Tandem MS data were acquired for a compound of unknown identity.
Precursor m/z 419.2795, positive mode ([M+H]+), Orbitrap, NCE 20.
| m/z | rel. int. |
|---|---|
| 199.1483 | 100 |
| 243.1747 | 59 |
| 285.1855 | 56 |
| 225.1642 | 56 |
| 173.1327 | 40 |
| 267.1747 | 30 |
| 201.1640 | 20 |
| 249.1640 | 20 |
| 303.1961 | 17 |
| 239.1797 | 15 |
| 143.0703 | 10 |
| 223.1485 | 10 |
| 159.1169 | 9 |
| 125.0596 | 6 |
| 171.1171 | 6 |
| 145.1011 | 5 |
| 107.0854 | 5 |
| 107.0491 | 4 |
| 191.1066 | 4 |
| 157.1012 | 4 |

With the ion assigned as [M+H]+, the free molecule has mass 419.2795 - 1.0073 = 418.2722.
Tolerance 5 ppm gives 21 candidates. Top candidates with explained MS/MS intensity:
C25H38O5 +0.7 ppm, 87%
C19H31FN10 +1.2 ppm, 61%
C26H34N4O -2.5 ppm, 80%
C26H39FOS +4.0 ppm, 76%
C13H33F3N10O2 -4.3 ppm, 73%
Alternative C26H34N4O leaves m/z 285.1855 unexplained; C25H38O5 annotates it as C19H25O2+.
best_formula=C25H38O5 ppm_error=+0.7 rdbe=7
Assign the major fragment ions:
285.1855 C19H25O2+, loss of C6H14O3
243.1747 C17H23O+, loss of C8H16O4
225.1642 C17H21+, loss of C8H18O5
199.1483 C15H19+, loss of C10H20O5
173.1327 C13H17+, loss of C12H22O5
Matched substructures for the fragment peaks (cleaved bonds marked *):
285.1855 *C1CC(=O)OC(CCC2C(C)C=CC3=CC(C)CC(*)C32)C1
173.1327 *CC1C(C)C=CC2=CC(C)CC(*)C21
Solution: simvastatin (C25H38O5), SMILES CCC(C)(C)C(=O)OC1CC(C)C=C2C=CC(C)C(CCC3CC(O)CC(=O)O3)C21.
Biosynthetic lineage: Polyketides > Cyclic polyketides
